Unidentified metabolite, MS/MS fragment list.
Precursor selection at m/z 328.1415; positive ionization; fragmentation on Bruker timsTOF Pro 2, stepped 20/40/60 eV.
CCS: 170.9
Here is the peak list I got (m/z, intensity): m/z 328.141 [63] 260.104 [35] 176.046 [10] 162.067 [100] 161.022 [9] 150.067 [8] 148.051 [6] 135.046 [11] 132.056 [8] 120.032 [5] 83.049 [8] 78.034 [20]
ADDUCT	[M+H]+
NEUTRAL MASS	327.1331
PRECURSOR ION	C16H18N5O3+
FRAGMENTS	260.104 C13H14N3O3+, 176.046 C8H6N3O2+, 162.067 C8H8N3O+, 150.067 C7H8N3O+, 148.051 C7H6N3O+, 132.056 C7H6N3+, 83.049 C5H7O+, 78.034 C5H4N+
FORMULA	C16H17N5O3
RDBE	11
GROUPS	methoxy, pyridine, imidazole
SMILES	COc1ncccc1-c1noc(C2OCCC2Cn2ccnc2)n1
